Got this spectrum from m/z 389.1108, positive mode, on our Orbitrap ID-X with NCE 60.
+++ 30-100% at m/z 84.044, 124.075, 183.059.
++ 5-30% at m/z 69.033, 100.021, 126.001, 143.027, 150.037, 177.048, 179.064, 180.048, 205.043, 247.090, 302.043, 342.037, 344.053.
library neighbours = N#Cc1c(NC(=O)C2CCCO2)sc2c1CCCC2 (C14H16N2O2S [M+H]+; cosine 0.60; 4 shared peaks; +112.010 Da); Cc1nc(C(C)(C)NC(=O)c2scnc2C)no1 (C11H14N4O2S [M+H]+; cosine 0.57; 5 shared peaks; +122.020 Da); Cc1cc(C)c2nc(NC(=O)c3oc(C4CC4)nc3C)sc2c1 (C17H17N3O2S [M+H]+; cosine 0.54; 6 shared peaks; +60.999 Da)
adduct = [M+H]+
formula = C18H20N4O2S2
fragments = 247.090 C13H15N2OS+; 183.059 C8H11N2OS+; 179.064 C9H11N2S+; 177.048 C9H9N2S+; 84.044 C4H6NO+
groups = amide; nitrile; thioether; thiophene; pyrimidine
smiles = CCC(Sc1nc(=O)cc(C)[nH]1)C(=O)Nc1sc2c(c1C#N)CCCC2
